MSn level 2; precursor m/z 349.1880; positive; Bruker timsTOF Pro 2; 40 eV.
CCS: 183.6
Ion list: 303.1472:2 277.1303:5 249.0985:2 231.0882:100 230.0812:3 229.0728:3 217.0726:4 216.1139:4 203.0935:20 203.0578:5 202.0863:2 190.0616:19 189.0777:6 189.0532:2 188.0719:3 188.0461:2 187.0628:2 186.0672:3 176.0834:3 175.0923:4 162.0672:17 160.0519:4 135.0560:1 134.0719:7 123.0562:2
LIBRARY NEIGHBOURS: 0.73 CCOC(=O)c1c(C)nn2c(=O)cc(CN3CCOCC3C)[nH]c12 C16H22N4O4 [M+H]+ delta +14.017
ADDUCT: [M+H]+
NEUTRAL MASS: 348.1798
CANDIDATE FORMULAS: C17H30ClFN2S (+1.4 ppm), C16H29ClN2O4 (-2.5 ppm), C17H24N4O4 (+2.8 ppm), C17H24F4N2O (-5.0 ppm); 39 CHNOPSFCl formulas within 10 ppm
FORMULA: C17H24N4O4
SMILES: CCOC(=O)c1c(C)nn2c(=O)cc(CN3CCOCC3(C)C)[nH]c12
